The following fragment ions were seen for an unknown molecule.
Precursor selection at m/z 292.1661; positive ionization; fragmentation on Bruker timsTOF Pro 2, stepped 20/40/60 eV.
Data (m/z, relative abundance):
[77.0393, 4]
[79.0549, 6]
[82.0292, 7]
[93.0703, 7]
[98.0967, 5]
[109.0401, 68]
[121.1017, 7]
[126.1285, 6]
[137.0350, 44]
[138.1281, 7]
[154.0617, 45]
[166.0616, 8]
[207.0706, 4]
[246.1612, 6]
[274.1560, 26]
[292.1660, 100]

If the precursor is [M+H]+, then M = 292.1661 - 1.0073 = 291.1588 Da.
Accurate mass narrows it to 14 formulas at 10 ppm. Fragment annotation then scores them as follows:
C8H21N9OS -0.5 ppm, 51%
C15H21N3O3 +1.8 ppm, 98%
C10H22ClN7O +4.8 ppm, 49%
C9H22N7O2P +5.4 ppm, 75%
C8H18FN9O2 +7.1 ppm, 62%
Top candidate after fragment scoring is C15H21N3O3 at +1.8 ppm with RDBE 7.
Explaining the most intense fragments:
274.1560 C15H20N3O2+, loss of water (H2O)
166.0616 C7H8N3O2+, loss of C8H14O
154.0617 C6H8N3O2+, loss of C9H14O
137.0350 C6H5N2O2+, loss of C9H17NO
109.0401 C5H5N2O+, loss of C10H17NO2
Substructures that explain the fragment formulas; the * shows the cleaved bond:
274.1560 *C1CCN(C(=O)c2ncc(OC)cn2)C2CCCCC12
166.0616 *CN(*)C(=O)c1ncc(OC)cn1
154.0617 *N(*)C(=O)c1ncc(OC)cn1
137.0350 *C(=O)c1ncc(OC)cn1
Spectrum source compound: COc1cnc(C(=O)N2CCC(O)C3CCCCC32)nc1, C15H21N3O3.
